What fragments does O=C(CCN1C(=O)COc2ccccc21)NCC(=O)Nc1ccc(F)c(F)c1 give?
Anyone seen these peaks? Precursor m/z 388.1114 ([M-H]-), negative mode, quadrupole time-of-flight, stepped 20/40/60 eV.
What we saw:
ProductMz,RelativeIntensity,assignment
110.0230,102,C5H4NO2-
119.0341,77,
120.0459,119,C7H6NO-
128.0319,185,C6H4F2N-
148.0404,334,C8H6NO2-
239.0617,1000,
CCS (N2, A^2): 185.8
